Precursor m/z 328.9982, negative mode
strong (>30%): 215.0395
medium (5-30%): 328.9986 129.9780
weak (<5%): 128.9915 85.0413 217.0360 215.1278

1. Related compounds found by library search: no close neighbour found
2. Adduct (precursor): [M-H]-
3. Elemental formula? C10H10ClF3N2O3S
4. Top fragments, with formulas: 215.0395 C9H9ClFN2O-; 129.9780 CH2F2NO2S-; 128.9915 C6H3ClF-; 85.0413 C3H5N2O-
5. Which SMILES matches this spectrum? O=C(NCCNS(=O)(=O)C(F)F)c1cccc(F)c1Cl
6. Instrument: Bruker timsTOF Pro 2
7. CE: 20 eV
8. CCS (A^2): 164.1
